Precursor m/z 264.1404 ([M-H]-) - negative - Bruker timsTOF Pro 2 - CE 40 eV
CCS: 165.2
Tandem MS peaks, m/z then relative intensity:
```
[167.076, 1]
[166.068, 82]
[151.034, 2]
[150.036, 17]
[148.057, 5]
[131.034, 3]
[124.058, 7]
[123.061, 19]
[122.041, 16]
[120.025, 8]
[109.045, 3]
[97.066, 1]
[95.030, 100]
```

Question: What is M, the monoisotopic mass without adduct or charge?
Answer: 265.1478
Question: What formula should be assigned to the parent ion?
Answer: C15H19FNO2-
Question: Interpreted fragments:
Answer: 166.068 C9H9FNO-; 150.036 C8H5FNO-; 95.030 C6H4F-
Question: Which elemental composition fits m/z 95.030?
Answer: C6H4F-
Question: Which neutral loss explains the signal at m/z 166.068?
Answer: C6H10O
Question: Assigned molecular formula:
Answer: C15H20FNO2
Question: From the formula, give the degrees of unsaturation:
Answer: 6
Question: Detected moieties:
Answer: amide, alcohol, benzene ring, aryl fluoride
Question: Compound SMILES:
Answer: C1CCCCC1(O)CC(=O)NCc1ccc(F)cc1
